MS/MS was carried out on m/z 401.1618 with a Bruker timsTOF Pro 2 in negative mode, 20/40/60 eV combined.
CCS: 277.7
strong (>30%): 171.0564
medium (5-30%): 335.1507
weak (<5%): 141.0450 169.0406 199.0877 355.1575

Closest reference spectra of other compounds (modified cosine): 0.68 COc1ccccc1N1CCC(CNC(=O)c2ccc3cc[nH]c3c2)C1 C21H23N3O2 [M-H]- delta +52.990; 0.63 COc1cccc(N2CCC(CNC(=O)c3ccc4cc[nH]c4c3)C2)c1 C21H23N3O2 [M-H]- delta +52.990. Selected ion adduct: [M+HCOO]-. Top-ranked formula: C19H21FN4O2. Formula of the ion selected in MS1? C20H22FN4O4-. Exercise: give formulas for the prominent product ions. 335.1507 C19H19N4O2-; 171.0564 C10H7N2O-; 169.0406 C10H5N2O-. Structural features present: amide; alcohol; nitrile; benzene ring; imidazole; aryl fluoride. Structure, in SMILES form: N#Cc1ccc(CCC(=O)NC2CC(Cn3ccnc3)CC2O)c(F)c1.
